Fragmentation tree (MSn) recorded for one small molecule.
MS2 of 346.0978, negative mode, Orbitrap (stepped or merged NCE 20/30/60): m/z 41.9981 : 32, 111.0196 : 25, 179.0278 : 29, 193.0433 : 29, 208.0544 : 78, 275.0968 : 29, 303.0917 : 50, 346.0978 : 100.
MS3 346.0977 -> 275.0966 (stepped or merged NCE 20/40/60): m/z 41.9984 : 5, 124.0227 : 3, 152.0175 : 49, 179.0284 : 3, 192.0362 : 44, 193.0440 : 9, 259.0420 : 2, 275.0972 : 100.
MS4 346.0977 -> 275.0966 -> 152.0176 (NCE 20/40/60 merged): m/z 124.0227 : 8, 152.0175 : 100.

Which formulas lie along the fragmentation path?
C15H16N5O3S- -(C2HNO2)-> C13H15N4OS-
ADDUCT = [M-H]-
FORMULA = C15H17N5O3S
SMILES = Cc1sc2nc(CN3CCN4C(=O)NC(=O)C4C3)[nH]c(=O)c2c1C
